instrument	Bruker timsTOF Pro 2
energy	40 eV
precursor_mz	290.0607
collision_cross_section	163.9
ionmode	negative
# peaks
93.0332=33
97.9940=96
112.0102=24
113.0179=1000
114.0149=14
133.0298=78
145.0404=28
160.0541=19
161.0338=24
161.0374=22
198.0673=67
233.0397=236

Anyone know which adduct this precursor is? [M-H]-. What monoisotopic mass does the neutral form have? 291.0678. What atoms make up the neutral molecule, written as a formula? C13H13N3O3S. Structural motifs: amide; benzene ring; thiazole. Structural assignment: Cc1csc(NC(=O)c2ccccc2OCC(N)=O)n1.
